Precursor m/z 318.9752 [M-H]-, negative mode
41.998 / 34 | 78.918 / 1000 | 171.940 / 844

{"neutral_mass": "319.9830", "formula": "C10H13BrN2O3S", "precursor_ion": "C10H12BrN2O3S-", "fragments": "78.918 Br-, 41.998 CNO-", "diagnostic_ions": "78.918 = bromide, 41.998 = cyanate", "groups": "amide; sulfonamide; pyridine; aryl bromide", "smiles": "CC(C)(C)C(=O)NS(=O)(=O)c1ccc(Br)cn1", "instrument": "Orbitrap ID-X", "collision_energy": "NCE 60%"}
